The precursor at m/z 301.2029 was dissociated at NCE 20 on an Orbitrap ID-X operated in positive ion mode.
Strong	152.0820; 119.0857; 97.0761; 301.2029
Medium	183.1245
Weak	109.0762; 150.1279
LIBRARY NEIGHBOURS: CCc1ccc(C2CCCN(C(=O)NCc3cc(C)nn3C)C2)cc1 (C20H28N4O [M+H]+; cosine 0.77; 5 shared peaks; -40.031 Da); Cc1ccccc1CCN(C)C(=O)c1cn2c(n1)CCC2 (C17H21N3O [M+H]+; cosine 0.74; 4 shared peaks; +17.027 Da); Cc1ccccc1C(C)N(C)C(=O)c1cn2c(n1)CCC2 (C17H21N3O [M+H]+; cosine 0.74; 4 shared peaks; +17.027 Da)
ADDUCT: [M+H]+
FORMULA: C17H24N4O
FRAGMENTS: 152.0820 C7H10N3O+, 119.0857 C9H11+, 97.0761 C5H9N2+
GROUPS: urea; benzene ring; pyrazole
SMILES: Cc1ccc(C(C)N(C)C(=O)NCc2cc(C)nn2C)cc1
